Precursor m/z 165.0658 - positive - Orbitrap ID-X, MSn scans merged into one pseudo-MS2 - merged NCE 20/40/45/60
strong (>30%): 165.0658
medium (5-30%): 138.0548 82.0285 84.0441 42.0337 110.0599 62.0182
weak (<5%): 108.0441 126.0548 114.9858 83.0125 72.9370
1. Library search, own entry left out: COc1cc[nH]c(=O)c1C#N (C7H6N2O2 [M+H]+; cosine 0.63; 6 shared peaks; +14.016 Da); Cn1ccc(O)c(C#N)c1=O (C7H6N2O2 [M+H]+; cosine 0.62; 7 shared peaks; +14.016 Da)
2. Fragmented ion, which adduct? [M+H]+
3. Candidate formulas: C8H8N2O2 (-0.3 ppm)
4. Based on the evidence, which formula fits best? C8H8N2O2
5. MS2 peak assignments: 138.0548 C7H8NO2+; 126.0548 C6H8NO2+; 110.0599 C6H8NO+; 108.0441 C6H6NO+
6. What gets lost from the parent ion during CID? CHN (hydrogen cyanide) to 138.0548
7. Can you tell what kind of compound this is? Organoheterocyclic compounds / Pyridines and derivatives
8. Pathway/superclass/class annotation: Alkaloids > Nicotinic acid alkaloids > Pyridine alkaloids
9. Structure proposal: COc1ccn(C)c(=O)c1C#N
10. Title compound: Ricinine
11. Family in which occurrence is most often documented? Euphorbiaceae
